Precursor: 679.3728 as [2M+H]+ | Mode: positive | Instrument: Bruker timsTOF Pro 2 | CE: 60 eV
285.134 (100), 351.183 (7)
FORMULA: C21H25NO3
